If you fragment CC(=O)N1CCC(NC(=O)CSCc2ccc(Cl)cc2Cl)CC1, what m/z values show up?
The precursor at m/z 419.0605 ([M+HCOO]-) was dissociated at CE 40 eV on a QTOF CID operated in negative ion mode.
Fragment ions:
112.0761: 13 C6H10NO-
141.1028: 100 C7H13N2O-
168.9868: 9
168.9894: 4
168.9919: 2
170.9756: 4
183.1146: 43 C9H15N2O2-
189.9409: 13 C7H4Cl2S-
189.9456: 10
297.0538: 6
337.0819: 9
339.0675: 6
339.0729: 5
Ion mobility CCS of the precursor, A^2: 196.4
